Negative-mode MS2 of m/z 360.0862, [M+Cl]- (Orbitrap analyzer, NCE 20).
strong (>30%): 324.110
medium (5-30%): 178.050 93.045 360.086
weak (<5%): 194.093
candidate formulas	C11H16ClN9O (+0.5 ppm), C16H15N5O3 (-2.1 ppm), C15H23Cl2F2N (-2.3 ppm); 23 CHNOPSFCl formulas within 5 ppm
formula	C16H15N5O3
smiles	O=C(CCNc1cnc2cnccn12)Nc1ccc2c(c1)OCO2
name	N-(2H-1,3-BENZODIOXOL-5-YL)-3-({IMIDAZO[1,2-A]PYRAZIN-3-YL}AMINO)PROPANAMIDE
